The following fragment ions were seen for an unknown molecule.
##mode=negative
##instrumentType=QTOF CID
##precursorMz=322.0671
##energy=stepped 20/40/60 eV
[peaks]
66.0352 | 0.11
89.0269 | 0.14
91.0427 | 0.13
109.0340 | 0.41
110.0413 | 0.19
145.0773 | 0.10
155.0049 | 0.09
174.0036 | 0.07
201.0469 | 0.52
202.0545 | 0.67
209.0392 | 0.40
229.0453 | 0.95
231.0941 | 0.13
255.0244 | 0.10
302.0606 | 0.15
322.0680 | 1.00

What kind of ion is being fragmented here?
[M-H]-
Provide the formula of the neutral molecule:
C14H14FN3O3S
Structural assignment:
O=C(Nc1ccc(F)c(S(=O)(=O)NC2CC2)c1)c1ccc[nH]1
